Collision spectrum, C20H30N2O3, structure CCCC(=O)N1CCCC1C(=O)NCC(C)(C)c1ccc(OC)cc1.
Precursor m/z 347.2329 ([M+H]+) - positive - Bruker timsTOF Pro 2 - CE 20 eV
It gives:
70.0655 | 100
140.1078 | 1000
163.1121 | 31
168.1028 | 919
270.1108 | 32
277.1916 | 239
347.2338 | 139
